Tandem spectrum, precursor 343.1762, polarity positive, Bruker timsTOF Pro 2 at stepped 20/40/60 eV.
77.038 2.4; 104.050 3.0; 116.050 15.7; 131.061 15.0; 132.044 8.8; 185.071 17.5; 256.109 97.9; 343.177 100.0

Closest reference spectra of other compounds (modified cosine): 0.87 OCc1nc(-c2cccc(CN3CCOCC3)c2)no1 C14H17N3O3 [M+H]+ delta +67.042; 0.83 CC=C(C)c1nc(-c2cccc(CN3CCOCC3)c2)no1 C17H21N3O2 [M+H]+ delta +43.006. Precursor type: [M+H]+. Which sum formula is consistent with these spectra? C18H22N4O3. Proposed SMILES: n1c(-c2cccc(CN3CCOCC3)c2)noc1C1CCC(=O)NC1.
